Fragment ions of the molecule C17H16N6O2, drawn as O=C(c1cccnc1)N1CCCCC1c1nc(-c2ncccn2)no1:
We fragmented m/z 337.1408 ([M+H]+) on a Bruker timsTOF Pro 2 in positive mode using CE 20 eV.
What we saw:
Intense [above 30% of base peak]: 189.103
Moderate [5-30%]: 106.029, 337.141
Faint [below 5%]: 84.081
